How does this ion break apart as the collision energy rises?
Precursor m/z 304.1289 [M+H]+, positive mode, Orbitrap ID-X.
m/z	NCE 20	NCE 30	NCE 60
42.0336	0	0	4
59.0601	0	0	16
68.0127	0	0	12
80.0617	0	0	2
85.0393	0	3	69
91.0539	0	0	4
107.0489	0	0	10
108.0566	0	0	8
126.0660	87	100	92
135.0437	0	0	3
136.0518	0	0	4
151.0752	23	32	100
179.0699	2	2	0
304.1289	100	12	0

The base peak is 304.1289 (C15H18N3O4+) when the collision energy is low and 151.0752 (C9H11O2+) when it is high.
Fragmentation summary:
151.0752 C9H11O2+, 126.0660 C5H8N3O+
Formula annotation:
C15H17N3O4
Annotation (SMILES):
COc1cc(NC(=O)Cc2ccc(OC)c(OC)c2)ncn1
